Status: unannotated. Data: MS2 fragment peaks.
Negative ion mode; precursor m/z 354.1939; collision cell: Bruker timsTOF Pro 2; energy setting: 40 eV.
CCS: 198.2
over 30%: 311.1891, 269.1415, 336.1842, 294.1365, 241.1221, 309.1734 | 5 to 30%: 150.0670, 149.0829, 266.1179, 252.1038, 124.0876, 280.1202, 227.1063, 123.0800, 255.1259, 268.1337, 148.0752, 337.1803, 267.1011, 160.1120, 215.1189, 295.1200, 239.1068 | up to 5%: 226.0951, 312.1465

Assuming [M-H]-, what neutral mass results? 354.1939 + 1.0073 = 355.2012 Da.
Within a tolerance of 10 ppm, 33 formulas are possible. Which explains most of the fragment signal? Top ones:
C19H25N5O2 +1.0 ppm, 98%
C15H30FNO7 +1.5 ppm, 69%
C11H29N7O4S +2.8 ppm, 81%
C17H30N3O3P -3.7 ppm, 70%
C14H25F4N5O +4.7 ppm, 83%
Top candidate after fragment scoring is C19H25N5O2 at +1.0 ppm with RDBE 10.
My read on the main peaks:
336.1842 C19H22N5O-, loss of water (H2O)
311.1891 C18H23N4O-, loss of isocyanic acid (CHNO)
309.1734 C18H21N4O-, loss of formamide (or NH3 + CO) (CH3NO)
294.1365 C16H16N5O-, loss of C3H8O
269.1415 C15H17N4O-, loss of C4H7NO
Possible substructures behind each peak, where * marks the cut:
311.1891 *c1[nH]nc(C(C)C)c1NC(=O)c1ccc(CN(C)CC=C)cc1
309.1734 *c1[nH]nc(C(C)C)c1NC(=O)c1ccc(CN(C)CC=C)cc1
The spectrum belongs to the C19H25N5O2 compound n1[nH]c(C(N)=O)c(NC(=O)c2ccc(CN(C)CC=C)cc2)c1C(C)C.
